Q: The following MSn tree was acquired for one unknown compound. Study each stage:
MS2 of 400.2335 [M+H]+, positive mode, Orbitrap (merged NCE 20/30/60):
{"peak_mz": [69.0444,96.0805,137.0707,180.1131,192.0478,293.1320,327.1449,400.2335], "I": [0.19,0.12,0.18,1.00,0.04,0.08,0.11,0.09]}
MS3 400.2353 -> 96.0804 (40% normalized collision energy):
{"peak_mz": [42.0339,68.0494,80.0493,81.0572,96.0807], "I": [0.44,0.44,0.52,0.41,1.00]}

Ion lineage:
C21H30N5O3+ -(C15H20N4O3)-> C6H10N+
FORMULA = C21H29N5O3
SMILES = Cc1noc(C2CCN(CC(=O)Nc3ccccc3C(=O)NCC(C)C)CC2)n1
